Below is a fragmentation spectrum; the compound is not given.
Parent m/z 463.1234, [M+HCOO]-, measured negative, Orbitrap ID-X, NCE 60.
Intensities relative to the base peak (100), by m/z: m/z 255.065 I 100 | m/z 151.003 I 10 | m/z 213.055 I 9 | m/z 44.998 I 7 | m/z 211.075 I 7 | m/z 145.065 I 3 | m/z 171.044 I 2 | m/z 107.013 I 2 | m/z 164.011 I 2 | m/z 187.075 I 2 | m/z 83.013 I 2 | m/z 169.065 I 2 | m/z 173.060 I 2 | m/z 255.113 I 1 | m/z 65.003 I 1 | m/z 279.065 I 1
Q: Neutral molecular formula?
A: C21H22O9
Q: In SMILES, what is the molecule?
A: O=C1CC(c2ccccc2)Oc2cc(OC3OC(CO)C(O)C(O)C3O)cc(O)c21
Q: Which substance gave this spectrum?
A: Pinocembrin-7-O-D-glucoside
Q: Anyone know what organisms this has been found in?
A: Viscum articulatum, Viscum coloratum
